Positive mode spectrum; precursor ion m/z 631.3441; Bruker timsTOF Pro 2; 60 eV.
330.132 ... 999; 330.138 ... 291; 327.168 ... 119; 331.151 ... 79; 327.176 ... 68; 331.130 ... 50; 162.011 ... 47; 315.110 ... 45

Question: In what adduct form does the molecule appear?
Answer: [2M+Na]+
Question: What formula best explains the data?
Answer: C17H24N2O3
Question: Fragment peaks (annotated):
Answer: 327.168 C17H24N2NaO3+
